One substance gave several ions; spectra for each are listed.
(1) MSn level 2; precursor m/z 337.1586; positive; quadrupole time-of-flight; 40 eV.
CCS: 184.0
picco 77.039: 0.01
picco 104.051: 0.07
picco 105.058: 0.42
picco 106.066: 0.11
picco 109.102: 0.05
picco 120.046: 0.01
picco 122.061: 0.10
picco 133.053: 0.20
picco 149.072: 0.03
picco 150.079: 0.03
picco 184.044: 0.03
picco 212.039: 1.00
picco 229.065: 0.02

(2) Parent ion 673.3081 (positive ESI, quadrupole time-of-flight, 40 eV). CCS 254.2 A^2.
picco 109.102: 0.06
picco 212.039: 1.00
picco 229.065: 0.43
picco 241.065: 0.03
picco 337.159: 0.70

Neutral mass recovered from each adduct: 336.1513 from 337.1586 as [M+H]+, 336.1504 from 673.3081 as [2M+H]+.
FORMULA: C17H24N2O3S
FRAGMENTS: from the [M+H]+ precursor, 212.039 C9H10NO3S+; 133.053 C8H7NO+; 122.061 C7H8NO+; 106.066 C7H8N+; 105.058 C7H7N+
SMILES: Cc1ccc(C(=O)NC2CC23CCCCC3)cc1NS(C)(=O)=O
NAME: 3-methanesulfonamido-4-methyl-N-{spiro[2.5]octan-1-yl}benzamide
